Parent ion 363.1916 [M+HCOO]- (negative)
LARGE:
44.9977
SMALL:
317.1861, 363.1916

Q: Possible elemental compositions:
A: C12H27N6O2P (+0.3 ppm), C13H27ClN6O (-0.3 ppm), C11H23FN8O2 (+1.9 ppm), C18H26N2O3 (-3.0 ppm); 9 CHNOPSFCl formulas within 5 ppm
Q: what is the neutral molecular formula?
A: C18H26N2O3
Q: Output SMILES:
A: O=C(Nc1ccc(OCC2CCCO2)cc1)NC1CCCCC1
Q: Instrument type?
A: Orbitrap ID-X
Q: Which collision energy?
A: NCE 15
